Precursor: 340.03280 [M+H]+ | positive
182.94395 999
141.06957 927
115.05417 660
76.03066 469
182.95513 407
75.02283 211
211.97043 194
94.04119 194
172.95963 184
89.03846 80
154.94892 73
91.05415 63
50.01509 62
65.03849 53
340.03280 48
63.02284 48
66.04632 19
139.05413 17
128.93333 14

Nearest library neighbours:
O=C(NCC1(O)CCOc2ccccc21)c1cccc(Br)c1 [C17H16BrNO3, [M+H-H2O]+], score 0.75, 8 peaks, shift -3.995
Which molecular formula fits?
C18H14BrNO
From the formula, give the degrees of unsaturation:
12
Functional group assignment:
amide; benzene ring; aryl bromide
Translate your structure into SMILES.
c12ccccc1c(CNC(=O)c1ccccc1Br)ccc2
Instrument:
Orbitrap ID-X, MSn scans merged into one pseudo-MS2
Energy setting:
merged NCE 15/20/40/60
